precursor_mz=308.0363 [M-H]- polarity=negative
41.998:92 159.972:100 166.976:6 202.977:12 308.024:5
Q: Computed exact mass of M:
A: 309.0436
Q: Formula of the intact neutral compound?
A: C14H13Cl2N3O
Q: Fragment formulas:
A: 202.977 C7H5Cl2N2O-; 41.998 CNO-
Q: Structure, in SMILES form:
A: O=C(NCCc1ccncc1)Nc1ccc(Cl)c(Cl)c1
Q: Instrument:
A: Orbitrap ID-X
Q: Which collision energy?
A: NCE 20
